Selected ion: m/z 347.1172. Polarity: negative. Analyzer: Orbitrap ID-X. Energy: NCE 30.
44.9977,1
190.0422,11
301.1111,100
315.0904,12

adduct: [M+HCOO]-
formula: C17H19ClN2O
fragments: 301.1111 C17H18ClN2O-; 190.0422 C11H9ClN-
rdbe: 9
groups: amide; benzene ring; aryl chloride
smiles: Cc1[nH]c(-c2ccc(Cl)cc2)cc1C(=O)NC1CCCC1
